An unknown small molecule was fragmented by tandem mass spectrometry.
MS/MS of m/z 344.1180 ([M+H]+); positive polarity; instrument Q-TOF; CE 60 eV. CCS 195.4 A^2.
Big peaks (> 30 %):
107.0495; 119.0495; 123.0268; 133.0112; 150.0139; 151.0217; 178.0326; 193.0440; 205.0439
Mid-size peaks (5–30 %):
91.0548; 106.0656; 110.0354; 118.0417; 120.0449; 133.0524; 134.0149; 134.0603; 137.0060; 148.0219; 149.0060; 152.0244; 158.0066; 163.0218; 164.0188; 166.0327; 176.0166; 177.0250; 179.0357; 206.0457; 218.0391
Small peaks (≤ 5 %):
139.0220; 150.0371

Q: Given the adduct [M+H]+, what is the neutral mass? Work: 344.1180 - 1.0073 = 343.1107 Da.
Against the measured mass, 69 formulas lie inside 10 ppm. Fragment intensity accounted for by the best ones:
C16H17N5O2S +1.2 ppm, 98%
C13H18FN5O3S -2.1 ppm, 98%
C14H22N3O3PS -3.6 ppm, 96%
Rather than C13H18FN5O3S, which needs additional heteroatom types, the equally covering C16H17N5O2S is selected (+1.2 ppm, RDBE 11).
Fragment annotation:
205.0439 C10H9N2OS+, loss of C6H9N3O
193.0440 C9H9N2OS+, loss of C7H9N3O
178.0326 C9H8NOS+, loss of C7H10N4O
176.0166 C9H6NOS+, loss of C7H12N4O
158.0066 C9H4NS+, loss of C7H14N4O2
148.0219 C8H6NS+, loss of C8H12N4O2
119.0495 C8H7O+, loss of C8H11N5OS
110.0354 C4H4N3O+, loss of C12H14N2OS
91.0548 C7H7+, loss of C9H11N5O2S
Match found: C16H17N5O2S / CC(C)Oc1ccc(-c2csc(NC(=O)Cn3cncn3)n2)cc1
